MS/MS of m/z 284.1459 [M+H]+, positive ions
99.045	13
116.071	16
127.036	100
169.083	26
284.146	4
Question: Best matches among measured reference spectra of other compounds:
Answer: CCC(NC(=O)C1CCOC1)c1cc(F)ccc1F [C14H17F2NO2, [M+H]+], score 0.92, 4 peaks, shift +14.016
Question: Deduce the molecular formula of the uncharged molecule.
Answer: C15H19F2NO2
Question: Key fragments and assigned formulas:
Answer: 169.083 C10H11F2+; 127.036 C7H5F2+; 116.071 C5H10NO2+; 99.045 C5H7O2+
Question: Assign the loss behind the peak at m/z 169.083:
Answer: C5H9NO2
Question: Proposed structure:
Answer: C(CC)C(NC(=O)C1CCOC1)c1ccc(F)cc1F
Question: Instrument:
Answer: Bruker timsTOF Pro 2
Question: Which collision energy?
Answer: 20 eV
Question: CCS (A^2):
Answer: 165.2
